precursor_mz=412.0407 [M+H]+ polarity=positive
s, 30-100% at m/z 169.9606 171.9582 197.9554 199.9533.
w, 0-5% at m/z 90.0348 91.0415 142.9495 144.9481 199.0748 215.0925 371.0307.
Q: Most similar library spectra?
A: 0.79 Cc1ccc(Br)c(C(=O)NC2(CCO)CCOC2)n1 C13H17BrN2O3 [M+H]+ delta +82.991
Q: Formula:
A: C18H14BrN5O2
Q: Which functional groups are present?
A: benzene ring; pyridine; imidazole; aryl bromide
Q: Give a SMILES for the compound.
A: c1(-c2cccc(-n3c(C)c[nH]c3=O)c2)noc(-c2cncc(Br)c2C)n1
Q: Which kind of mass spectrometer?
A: Bruker timsTOF Pro 2
Q: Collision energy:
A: 40 eV
Q: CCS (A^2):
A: 198.4
